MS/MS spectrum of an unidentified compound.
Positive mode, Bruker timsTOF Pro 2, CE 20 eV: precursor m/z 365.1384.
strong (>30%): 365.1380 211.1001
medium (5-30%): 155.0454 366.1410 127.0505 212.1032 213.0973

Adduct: [M+H]+
Formula: C17H21ClN4O3
Smiles: O=C1CCN(CC(=O)N2CCCN(c3ccccc3Cl)CC2)C(=O)N1
